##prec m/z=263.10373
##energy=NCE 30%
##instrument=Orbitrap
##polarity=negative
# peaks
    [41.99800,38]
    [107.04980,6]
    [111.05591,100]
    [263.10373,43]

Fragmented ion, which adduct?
[M-H]-
Uncharged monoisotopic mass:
264.1110
Give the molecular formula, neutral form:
C13H16N2O4
Assign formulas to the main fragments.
111.05591 C5H7N2O-; 107.04980 C7H7O-; 41.99800 CNO-
Which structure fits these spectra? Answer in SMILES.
c1cccc(COC(=O)N2CCNC(C(=O)O)C2)c1
